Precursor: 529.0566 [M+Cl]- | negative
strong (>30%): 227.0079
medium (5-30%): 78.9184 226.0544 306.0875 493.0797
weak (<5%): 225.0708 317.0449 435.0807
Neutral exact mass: 494.0875. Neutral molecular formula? C22H27BrN2O4S. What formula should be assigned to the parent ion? C22H27BrClN2O4S-. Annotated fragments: 493.0797 C22H26BrN2O4S-, 227.0079 C10H12BrO-, 78.9184 Br-. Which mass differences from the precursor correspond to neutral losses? ClH (hydrogen chloride) to 493.0797. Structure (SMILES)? Cc1cc(OCC(=O)Nc2ccc(S(=O)(=O)N3CCCC3)cc2)c(C(C)C)cc1Br. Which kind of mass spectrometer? Orbitrap ID-X. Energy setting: stepped or merged NCE 15/20/60.
